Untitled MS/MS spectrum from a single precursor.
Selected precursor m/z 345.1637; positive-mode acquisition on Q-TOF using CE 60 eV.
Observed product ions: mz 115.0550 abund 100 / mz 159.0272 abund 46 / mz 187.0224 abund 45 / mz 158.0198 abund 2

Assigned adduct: [M+H]+. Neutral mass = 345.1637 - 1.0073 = 344.1564 Da.
Of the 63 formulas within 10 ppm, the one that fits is C19H24N2O2S (+1.7 ppm, RDBE 9).
Working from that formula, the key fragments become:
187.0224 C11H7OS+, loss of C8H18N2O
159.0272 C10H7S+, loss of C9H18N2O2
Fragment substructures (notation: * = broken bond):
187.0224 *C(=O)c1cscc1-c1ccccc1
159.0272 *c1cscc1-c1ccccc1
Our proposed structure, CN(CCO)C1CCN(C(=O)c2cscc2-c2ccccc2)CC1, matches the formula C19H24N2O2S.
